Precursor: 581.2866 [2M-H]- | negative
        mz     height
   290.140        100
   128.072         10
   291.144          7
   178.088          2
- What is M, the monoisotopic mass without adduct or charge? 291.1471
- Which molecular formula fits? C16H21NO4
- What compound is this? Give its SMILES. O=C(O)C(CNC(=O)C1CCCOC1)Cc1ccccc1
- MS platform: Bruker timsTOF Pro 2
- Energy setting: 40 eV
- Collision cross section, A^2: 241.6
